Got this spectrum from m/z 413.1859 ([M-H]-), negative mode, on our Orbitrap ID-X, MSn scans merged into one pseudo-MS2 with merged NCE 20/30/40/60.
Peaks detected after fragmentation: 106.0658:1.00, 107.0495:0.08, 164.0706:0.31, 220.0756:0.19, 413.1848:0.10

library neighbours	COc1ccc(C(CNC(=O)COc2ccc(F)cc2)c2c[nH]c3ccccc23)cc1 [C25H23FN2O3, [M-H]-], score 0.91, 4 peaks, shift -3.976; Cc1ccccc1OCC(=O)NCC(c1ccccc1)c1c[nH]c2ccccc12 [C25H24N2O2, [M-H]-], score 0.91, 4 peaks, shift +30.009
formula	C26H26N2O3
fragments	220.0756 C15H10NO-, 164.0706 C9H10NO2-, 107.0495 C7H7O-, 106.0658 C7H8N-
smiles	COc1ccc(C(CNC(=O)COc2cccc(C)c2)c2c[nH]c3ccccc23)cc1
